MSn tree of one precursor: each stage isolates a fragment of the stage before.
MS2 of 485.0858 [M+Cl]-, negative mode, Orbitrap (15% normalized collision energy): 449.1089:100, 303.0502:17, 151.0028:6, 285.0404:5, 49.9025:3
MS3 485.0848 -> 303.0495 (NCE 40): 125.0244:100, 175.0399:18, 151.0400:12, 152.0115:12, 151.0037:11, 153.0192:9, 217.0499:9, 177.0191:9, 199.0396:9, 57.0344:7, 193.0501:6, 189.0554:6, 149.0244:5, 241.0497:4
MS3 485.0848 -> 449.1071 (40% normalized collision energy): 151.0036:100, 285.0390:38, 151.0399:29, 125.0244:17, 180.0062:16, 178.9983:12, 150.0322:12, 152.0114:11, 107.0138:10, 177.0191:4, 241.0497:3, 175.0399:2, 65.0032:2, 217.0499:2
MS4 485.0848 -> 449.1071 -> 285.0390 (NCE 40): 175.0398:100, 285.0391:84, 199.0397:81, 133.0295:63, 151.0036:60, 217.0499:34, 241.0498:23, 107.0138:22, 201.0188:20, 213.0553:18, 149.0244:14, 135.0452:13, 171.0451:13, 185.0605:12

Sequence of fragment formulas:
C21H22ClO11- -(ClH)-> C21H21O11- -(C6H12O5)-> C15H9O6-
1. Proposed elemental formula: C21H22O11
2. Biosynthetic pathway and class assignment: Shikimates and Phenylpropanoids / Flavonoids
3. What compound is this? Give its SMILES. CC1OC(OC2C(=O)c3c(O)cc(O)cc3OC2c2ccc(O)c(O)c2)C(O)C(O)C1O
